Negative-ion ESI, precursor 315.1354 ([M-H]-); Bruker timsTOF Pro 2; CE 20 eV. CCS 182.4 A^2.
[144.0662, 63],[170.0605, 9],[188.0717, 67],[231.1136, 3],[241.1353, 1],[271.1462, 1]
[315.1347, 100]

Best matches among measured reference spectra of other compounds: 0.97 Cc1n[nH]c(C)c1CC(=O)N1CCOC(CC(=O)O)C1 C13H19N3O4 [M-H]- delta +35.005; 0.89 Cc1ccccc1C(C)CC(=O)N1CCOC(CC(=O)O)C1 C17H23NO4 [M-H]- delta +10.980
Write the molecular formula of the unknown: C17H20N2O4
Key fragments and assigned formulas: 231.1136 C13H15N2O2-, 170.0605 C11H8NO-, 144.0662 C6H10NO3-
Precursor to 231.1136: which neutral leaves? C4H4O2
Propose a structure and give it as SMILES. Cn1cc(CC(=O)N2CCOC(CC(=O)O)C2)c2ccccc21
